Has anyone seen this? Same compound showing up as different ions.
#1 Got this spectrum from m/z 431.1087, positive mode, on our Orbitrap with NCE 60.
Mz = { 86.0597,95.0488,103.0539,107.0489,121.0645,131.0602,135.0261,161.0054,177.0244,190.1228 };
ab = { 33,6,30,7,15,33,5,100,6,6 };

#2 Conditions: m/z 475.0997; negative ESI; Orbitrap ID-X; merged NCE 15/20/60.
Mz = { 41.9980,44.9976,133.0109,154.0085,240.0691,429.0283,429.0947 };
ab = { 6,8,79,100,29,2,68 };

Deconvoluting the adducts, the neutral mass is 430.1014 from 431.1087 as [M+H]+; 430.1015 from 475.0997 as [M+HCOO]-.
1. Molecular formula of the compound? C21H22N2O4S2
2. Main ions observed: from the [M+HCOO]- precursor, 240.0691 C11H14NO3S-, 154.0085 C7H6O2S-, 133.0109 C8H5S-, 41.9980 CNO-
3. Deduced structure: O=C(NCCc1ccc(S(=O)(=O)N2CCOCC2)cc1)c1cc2ccccc2s1
